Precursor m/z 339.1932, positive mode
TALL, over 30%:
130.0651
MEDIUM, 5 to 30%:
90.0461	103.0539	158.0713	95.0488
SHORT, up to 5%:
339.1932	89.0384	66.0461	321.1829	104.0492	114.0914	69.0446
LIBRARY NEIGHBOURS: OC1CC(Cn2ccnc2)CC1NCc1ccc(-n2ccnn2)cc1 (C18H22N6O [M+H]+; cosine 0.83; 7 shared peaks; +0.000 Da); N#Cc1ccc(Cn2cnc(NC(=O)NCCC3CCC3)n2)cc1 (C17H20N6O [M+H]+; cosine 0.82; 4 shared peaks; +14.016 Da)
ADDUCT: [M+H]+
CANDIDATE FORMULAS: C18H22N6O (+1.2 ppm), C14H27FN2O6 (+1.8 ppm), C17H32ClFOS (+3.8 ppm); 19 CHNOPSFCl formulas within 5 ppm
FORMULA: C18H22N6O
FRAGMENTS: 130.0651 C9H8N+; 103.0539 C8H7+; 90.0461 C7H6+
GROUPS: alcohol, secondary amine, benzene ring, pyrazole
SMILES: n1(CC2CC(O)C(NCc3ccc(-n4ccnn4)cc3)C2)cccn1
INSTRUMENT: Orbitrap ID-X
COLLISION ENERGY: merged NCE 20/30/60
